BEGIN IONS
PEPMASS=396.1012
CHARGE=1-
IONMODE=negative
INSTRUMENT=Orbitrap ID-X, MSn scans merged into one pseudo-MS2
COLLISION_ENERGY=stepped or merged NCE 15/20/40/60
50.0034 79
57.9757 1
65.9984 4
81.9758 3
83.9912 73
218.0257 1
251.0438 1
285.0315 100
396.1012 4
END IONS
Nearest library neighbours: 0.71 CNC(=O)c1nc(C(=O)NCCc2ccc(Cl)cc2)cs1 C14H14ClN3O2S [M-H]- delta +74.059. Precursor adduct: [M-H]-. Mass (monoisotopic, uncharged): 397.1072. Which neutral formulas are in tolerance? C15H17ClF5N5 (-2.0 ppm), C11H18F2N7O5P (+2.4 ppm), C9H20F4N7O2PS (+3.0 ppm), C18H18F3N3O2S (+3.3 ppm), C15H17ClFN7O3 (+4.9 ppm); 87 CHNOPSFCl formulas within 5 ppm. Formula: C18H18F3N3O2S. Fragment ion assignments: 285.0315 C12H8F3N2OS-; 83.9912 C3H2NS-; 50.0034 C3N-. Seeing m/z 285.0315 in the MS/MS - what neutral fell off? C6H9NO. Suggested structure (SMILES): O=C(NCc1cccc(C(F)(F)F)c1)c1csc(C(=O)NC2CCCC2)n1. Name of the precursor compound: N2-CYCLOPENTYL-N4-{[3-(TRIFLUOROMETHYL)PHENYL]METHYL}-1,3-THIAZOLE-2,4-DICARBOXAMIDE.
